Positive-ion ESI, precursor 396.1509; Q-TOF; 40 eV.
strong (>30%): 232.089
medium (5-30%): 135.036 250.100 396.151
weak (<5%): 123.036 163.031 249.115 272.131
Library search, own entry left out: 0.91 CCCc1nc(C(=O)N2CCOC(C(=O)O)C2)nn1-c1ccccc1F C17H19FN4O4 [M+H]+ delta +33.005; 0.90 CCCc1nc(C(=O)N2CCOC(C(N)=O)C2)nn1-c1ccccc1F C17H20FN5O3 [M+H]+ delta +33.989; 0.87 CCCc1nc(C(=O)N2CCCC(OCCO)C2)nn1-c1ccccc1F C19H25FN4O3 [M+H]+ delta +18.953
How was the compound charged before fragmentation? [M+H]+
Assigned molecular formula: C17H22FN5O3S
What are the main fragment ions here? 232.089 C12H11FN3O+
Elucidated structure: CCCc1nc(C(=O)N2CCC(NS(C)(=O)=O)C2)nn1-c1ccccc1F
